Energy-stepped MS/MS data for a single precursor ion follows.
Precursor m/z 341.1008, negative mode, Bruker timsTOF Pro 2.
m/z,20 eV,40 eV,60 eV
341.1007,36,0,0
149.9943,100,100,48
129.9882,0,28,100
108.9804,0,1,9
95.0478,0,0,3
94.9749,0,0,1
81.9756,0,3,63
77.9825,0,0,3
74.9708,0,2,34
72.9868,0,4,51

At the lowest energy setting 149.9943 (C3H2F2N3S-) is the base peak; at the highest, 129.9882 (C3HFN3S-) is.
ADDUCT: [M-H]-
FORMULA: C13H16F2N6OS
SMILES: Cc1c(NC(=O)Nc2nnc(C(F)F)s2)cnn1C1CCCC1
NAME: 3-(1-cyclopentyl-5-methyl-1H-pyrazol-4-yl)-1-[5-(difluoromethyl)-1,3,4-thiadiazol-2-yl]urea
